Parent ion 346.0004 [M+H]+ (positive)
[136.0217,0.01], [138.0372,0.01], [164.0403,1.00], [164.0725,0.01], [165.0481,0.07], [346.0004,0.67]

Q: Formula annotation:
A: C15H12BrN3S
Q: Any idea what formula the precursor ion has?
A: C15H13BrN3S+
Q: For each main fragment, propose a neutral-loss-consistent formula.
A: 165.0481 C8H9N2S+; 164.0403 C8H8N2S+
Q: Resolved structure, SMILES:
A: c1cc(Br)ccc1C=NN=c1sc2ccccc2n1C
Q: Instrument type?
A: Orbitrap ID-X
Q: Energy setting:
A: NCE 20
